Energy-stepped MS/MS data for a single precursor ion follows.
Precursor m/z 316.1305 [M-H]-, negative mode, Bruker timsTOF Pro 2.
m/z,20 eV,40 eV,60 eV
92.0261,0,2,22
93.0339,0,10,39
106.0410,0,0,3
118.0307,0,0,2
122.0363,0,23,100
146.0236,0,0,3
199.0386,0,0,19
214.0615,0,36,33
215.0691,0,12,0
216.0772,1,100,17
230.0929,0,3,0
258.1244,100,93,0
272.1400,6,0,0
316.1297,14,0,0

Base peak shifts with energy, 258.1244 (C14H16N3O2-) first, then 122.0363 (C5H4N3O-) at the top of the ramp.
Question: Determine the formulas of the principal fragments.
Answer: 258.1244 C14H16N3O2-; 216.0772 C11H10N3O2-; 214.0615 C11H8N3O2-; 122.0363 C5H4N3O-; 93.0339 C6H5O-; 92.0261 C4H2N3-
Question: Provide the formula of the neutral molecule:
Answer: C16H19N3O4
Question: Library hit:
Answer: 2-(3-{[5-methyl-1-(propan-2-yl)-1H-pyrazol-3-yl]carbamoyl}phenoxy)acetic acid
Question: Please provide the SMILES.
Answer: Cc1cc(NC(=O)c2cccc(OCC(=O)O)c2)nn1C(C)C
